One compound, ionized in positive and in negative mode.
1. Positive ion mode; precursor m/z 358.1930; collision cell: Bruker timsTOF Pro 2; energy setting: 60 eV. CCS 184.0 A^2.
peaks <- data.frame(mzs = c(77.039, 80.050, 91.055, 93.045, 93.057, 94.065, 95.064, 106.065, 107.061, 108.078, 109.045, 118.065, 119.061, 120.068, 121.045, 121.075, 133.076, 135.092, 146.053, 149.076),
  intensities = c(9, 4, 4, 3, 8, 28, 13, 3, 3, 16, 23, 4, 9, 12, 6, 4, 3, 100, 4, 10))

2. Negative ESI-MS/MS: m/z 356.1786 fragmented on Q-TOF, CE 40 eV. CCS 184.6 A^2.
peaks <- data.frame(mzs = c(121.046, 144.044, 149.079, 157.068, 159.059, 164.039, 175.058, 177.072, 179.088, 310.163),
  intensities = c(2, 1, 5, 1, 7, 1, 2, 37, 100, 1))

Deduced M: 357.1857 from 358.1930 as [M+H]+; 357.1859 from 356.1786 as [M-H]-.
MolecularFormula:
C20H24FN3O2
Annotated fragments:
from the [M-H]- precursor, 179.088 C11H12FO-; 177.072 C11H10FO-
Exam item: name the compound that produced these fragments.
4-(3-fluorophenyl)-N-(2-methyl-4,5,6,7-tetrahydro-2H-indazol-4-yl)oxane-4-carboxamide
Structure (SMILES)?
Cn1cc2c(n1)CCCC2NC(=O)C1(c2cccc(F)c2)CCOCC1
